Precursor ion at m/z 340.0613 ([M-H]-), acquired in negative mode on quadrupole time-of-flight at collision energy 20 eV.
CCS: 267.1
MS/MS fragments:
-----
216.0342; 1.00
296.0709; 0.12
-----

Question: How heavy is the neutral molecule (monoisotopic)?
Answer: 341.0682
Question: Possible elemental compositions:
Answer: C13H15N3O6S (+1.2 ppm), C9H14F3N7S2 (-5.4 ppm), C22H9F2NO (+9.8 ppm); 98 CHNOPSFCl formulas within 10 ppm
Question: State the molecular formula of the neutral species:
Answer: C13H15N3O6S
Question: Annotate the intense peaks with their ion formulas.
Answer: 296.0709 C12H14N3O4S-, 216.0342 C8H10NO4S-
Question: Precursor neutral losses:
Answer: CO2 (carbon dioxide) to 296.0709
Question: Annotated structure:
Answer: c1(OC)ccc(OC)cc1S(=O)(=O)Nc1cc(C(=O)O)n(C)n1
